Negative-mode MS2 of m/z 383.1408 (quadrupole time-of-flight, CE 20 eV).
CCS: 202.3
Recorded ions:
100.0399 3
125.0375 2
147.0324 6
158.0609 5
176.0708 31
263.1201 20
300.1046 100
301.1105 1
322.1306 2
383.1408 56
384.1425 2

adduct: [M-H]-
formula: C21H21FN2O4
groups: amide, lactam, benzene ring, aryl fluoride
smiles: O=C(CN1C(=O)CCOc2ccccc21)NC1CCCOc2ccc(F)cc21
